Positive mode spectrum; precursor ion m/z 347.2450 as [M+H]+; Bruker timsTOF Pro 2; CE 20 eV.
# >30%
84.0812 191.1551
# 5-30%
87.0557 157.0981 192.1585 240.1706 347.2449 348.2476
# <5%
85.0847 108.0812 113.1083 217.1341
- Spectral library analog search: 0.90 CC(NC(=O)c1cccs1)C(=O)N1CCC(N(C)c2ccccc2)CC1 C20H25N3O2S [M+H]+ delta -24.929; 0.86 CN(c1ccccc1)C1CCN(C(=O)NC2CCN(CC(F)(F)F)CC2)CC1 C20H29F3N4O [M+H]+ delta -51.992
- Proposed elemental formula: C19H30N4O2
- Which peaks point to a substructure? 84.0812 = tetrahydropyridinium (piperidine type)
- Functional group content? amide; aniline nitrogen; urea; benzene ring; piperidine
- Putative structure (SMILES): CC(C)C(=O)NCCNC(=O)N1CCC(N(C)c2ccccc2)CC1
- Best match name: 2-methyl-N-[2-({4-[methyl(phenyl)amino]piperidine-1-carbonyl}amino)ethyl]propanamide
